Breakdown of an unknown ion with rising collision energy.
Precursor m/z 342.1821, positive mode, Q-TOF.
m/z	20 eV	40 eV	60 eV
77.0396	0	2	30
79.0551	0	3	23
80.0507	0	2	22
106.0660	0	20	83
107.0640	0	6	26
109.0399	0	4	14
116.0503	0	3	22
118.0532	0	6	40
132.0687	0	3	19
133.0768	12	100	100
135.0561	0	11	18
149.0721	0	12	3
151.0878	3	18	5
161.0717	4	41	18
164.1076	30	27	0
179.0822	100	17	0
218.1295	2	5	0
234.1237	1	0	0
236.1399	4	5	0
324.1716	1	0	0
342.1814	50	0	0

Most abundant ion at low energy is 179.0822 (C9H11N2O2+); at high energy it is 133.0768 (C8H9N2+).
In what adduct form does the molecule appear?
[M+H]+
Major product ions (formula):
179.0822 C9H11N2O2+, 164.1076 C10H14NO+, 161.0717 C9H9N2O+, 151.0878 C8H11N2O+, 149.0721 C8H9N2O+, 135.0561 C7H7N2O+, 133.0768 C8H9N2+, 132.0687 C8H8N2+
Which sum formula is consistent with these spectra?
C19H23N3O3
Annotation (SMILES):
CC1CN(C(=O)c2c[nH]nc2C2CCOCC2)Cc2ccccc2O1
What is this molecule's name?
2-methyl-4-[3-(oxan-4-yl)-1H-pyrazole-4-carbonyl]-2,3,4,5-tetrahydro-1,4-benzoxazepine
